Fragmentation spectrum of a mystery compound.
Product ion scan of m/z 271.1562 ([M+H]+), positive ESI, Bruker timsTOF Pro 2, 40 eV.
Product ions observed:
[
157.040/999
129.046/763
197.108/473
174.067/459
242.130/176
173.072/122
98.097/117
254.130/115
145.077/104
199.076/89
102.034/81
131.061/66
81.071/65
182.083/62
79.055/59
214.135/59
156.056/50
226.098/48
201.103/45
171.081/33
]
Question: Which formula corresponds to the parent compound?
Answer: C15H18N4O
Question: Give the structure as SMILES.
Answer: CC1(C)NCCC1NC(=O)c1ccnc2ccncc12
